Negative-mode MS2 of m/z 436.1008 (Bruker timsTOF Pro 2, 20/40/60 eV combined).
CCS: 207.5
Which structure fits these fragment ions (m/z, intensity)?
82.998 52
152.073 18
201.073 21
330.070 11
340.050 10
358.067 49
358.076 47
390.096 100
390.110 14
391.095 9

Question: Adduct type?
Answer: [M+HCOO]-
Question: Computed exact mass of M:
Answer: 391.1009
Question: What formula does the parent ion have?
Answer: C21H23ClNO5S-
Question: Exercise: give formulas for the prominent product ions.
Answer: 390.096 C20H21ClNO3S-, 358.067 C19H17ClNO2S-, 152.073 C8H10NO2-
Question: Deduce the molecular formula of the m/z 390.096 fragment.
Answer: C20H21ClNO3S-
Question: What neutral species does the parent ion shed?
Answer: CH2O2 (formic acid from the adduct) to 390.096
Question: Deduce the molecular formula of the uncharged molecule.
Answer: C20H22ClNO3S
Question: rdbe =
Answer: 10
Question: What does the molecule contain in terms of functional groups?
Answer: ester; amide; methoxy; benzene ring; thiophene; aryl chloride
Question: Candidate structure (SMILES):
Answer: COC(=O)C1CCCC(C(=O)NC(c2ccc(Cl)cc2)c2cccs2)C1
Question: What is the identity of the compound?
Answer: methyl 3-{[(4-chlorophenyl)(thiophen-2-yl)methyl]carbamoyl}cyclohexane-1-carboxylate
